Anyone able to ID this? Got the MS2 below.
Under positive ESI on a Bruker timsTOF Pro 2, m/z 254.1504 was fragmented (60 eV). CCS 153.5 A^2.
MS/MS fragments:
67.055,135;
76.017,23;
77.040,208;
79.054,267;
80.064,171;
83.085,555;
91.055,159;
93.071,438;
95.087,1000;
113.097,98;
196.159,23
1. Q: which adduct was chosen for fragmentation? [M+H]+
2. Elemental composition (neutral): C12H19N3O3
3. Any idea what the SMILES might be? C1COCCC1(CC)C(=O)NCc1nc(C)no1
